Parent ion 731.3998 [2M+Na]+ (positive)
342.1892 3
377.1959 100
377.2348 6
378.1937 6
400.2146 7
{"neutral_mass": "354.2056", "formula": "C20H26N4O2", "precursor_ion": "C40H52N8NaO4+", "fragments": "377.1959 C20H26N4NaO2+", "instrument": "Bruker timsTOF Pro 2", "collision_energy": "40 eV", "ccs": "259.5"}
